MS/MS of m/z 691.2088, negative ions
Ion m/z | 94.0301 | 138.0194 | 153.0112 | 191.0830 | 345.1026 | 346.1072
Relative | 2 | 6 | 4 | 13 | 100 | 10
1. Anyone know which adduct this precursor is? [2M-H]-
2. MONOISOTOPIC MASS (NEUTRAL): 346.1084
3. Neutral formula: C18H19ClN2O3
4. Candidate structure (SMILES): CC1(C)COC(c2cccc(Cl)c2)CN1C(=O)c1cc(O)ccn1
5. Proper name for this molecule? 2-[2-(3-chlorophenyl)-5,5-dimethylmorpholine-4-carbonyl]pyridin-4-ol
6. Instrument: Bruker timsTOF Pro 2
7. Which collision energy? 20/40/60 eV combined
8. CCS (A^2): 256.6
